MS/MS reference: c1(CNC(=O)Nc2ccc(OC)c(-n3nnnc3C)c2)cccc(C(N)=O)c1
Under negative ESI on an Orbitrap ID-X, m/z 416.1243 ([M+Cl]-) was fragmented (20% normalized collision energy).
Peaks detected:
#mass/charge Abundance Ion
175.0514 0.904 C9H7N2O2-
185.0490 0.022
189.0657 0.029
202.0620 0.036
204.0891 0.103 C9H10N5O-
380.1475 1.000 C18H18N7O3-
416.1240 0.107
